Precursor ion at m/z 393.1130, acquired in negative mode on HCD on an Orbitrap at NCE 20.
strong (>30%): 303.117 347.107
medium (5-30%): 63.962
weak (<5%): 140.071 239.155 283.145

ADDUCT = [M+HCOO]-
CANDIDATE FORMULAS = C10H26ClN4O3PS (-1.1 ppm), C17H20N2O4S (+1.2 ppm), C13H24F3O3PS (+3.5 ppm), C18H13FN6O (+3.8 ppm), C16H25ClO4S (-4.1 ppm); 48 CHNOPSFCl formulas within 5 ppm
FORMULA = C17H20N2O4S
GROUPS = carboxylic acid, sulfonamide, benzene ring, pyridine, pyrrolidine
SMILES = CCC1C(C(=O)O)CCN1S(=O)(=O)c1c(C)ccc2cccnc12
